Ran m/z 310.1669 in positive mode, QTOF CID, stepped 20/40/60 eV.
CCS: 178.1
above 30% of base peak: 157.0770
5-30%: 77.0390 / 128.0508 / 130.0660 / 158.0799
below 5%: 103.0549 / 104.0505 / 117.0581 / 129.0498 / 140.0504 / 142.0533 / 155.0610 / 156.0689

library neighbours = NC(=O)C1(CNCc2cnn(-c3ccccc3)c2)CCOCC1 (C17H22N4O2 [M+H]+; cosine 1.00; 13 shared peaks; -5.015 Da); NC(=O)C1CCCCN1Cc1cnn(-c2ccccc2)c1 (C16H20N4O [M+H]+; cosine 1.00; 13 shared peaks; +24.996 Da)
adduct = [M+H]+
candidate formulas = C17H19N5O (+2.1 ppm), C13H24FNO6 (+2.8 ppm), C15H29Cl2NO (-9.7 ppm); 22 CHNOPSFCl formulas within 10 ppm
formula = C17H19N5O
smiles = OC1CC(NCc2cnn(-c3ccccc3)c2)C1n1cccn1
